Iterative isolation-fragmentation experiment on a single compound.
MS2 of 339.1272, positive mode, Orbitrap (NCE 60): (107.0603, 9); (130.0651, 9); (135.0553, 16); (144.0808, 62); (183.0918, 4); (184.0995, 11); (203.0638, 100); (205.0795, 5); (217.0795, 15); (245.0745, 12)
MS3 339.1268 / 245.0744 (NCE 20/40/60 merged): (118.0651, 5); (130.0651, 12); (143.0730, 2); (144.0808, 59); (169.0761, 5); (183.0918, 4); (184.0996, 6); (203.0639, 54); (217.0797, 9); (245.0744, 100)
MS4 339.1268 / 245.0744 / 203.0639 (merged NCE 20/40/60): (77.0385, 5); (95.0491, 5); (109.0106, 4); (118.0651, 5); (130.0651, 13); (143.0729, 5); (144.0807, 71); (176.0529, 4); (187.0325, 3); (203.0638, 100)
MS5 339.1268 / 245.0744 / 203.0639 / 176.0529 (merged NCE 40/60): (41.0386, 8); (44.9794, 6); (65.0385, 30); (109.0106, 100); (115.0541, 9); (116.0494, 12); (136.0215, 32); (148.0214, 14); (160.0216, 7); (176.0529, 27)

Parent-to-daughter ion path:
C18H19N4OS+, minus C5H6N2 gives C13H13N2OS+, minus C2H2O gives C11H11N2S+, minus CHN gives C10H10NS+
{"adduct": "[M+H]+", "formula": "C18H18N4OS", "smiles": "Cc1nc(SCC(=O)Nc2ccccn2)n(-c2ccccc2)c1C", "name": "2-[(4,5-dimethyl-1-phenyl-1H-imidazol-2-yl)sulfanyl]-N-(2-pyridinyl)acetamide"}
